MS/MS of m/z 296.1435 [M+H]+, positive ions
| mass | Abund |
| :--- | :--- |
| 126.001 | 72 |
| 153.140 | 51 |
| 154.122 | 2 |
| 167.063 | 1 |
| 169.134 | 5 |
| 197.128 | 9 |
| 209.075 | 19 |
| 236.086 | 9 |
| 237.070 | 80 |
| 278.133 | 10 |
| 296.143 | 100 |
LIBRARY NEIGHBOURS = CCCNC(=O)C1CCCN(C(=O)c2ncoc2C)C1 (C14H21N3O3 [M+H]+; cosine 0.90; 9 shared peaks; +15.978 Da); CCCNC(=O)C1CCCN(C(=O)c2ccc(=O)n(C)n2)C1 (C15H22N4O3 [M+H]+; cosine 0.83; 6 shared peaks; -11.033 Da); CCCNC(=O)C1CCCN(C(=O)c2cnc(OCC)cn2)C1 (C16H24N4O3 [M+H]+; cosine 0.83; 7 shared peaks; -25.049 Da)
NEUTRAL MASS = 295.1354
FORMULA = C14H21N3O2S
FRAGMENTS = 278.133 C14H20N3OS+; 237.070 C11H13N2O2S+; 236.086 C11H14N3OS+; 209.075 C10H13N2OS+; 197.128 C10H17N2O2+; 169.134 C9H17N2O+; 153.140 C9H17N2+; 126.001 C5H4NOS+
NEUTRAL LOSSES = H2O (water) to 278.133
GROUPS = amide; piperidine
SMILES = CCCNC(=O)C1CCCN(C(=O)c2csnc2C)C1
INSTRUMENT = Bruker timsTOF Pro 2
COLLISION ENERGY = 20 eV
CCS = 169.5
